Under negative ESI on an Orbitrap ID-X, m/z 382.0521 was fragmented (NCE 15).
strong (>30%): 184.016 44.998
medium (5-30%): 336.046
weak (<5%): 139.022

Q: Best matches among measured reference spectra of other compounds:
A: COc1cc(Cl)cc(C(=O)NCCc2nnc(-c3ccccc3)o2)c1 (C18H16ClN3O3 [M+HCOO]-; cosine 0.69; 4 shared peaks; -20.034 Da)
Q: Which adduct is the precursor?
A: [M+HCOO]-
Q: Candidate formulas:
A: C22H8FNO2 (0.0 ppm), C16H16ClNO3S (-0.1 ppm), C9H15F3NO7P (+0.2 ppm), C8H11F4N3O7 (+1.7 ppm), C12H14F3N3OS2 (+2.5 ppm); 46 CHNOPSFCl formulas within 5 ppm
Q: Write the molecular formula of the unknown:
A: C16H16ClNO3S
Q: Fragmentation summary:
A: 336.046 C16H15ClNO3S-
Q: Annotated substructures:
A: amide, ketone, benzene ring, thiophene, aryl chloride
Q: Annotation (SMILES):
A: CC(=O)c1ccc(CCNC(=O)COc2ccc(Cl)cc2)s1
